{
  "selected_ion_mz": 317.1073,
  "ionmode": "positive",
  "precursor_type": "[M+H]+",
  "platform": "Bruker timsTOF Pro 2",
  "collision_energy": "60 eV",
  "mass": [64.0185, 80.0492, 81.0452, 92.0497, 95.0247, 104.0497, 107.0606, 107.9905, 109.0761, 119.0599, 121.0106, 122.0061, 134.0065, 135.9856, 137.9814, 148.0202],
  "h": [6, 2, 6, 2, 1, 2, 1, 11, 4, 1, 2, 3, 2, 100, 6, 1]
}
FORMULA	C15H16N4O2S
SMILES	CCn1cc(C2OCCC2NC(=O)c2sccc2C#N)cn1
NAME	3-cyano-N-[(2R,3S)-2-(1-ethyl-1H-pyrazol-4-yl)oxolan-3-yl]thiophene-2-carboxamide
